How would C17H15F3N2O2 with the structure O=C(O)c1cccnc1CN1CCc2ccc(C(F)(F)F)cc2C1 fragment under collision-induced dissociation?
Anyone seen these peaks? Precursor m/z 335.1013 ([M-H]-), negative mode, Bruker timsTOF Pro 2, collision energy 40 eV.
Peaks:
<peaks>
92.050 <100>
159.042 <13>
171.043 <8>
198.052 <7>
145.028 <7>
151.036 <6>
119.061 <6>
</peaks>
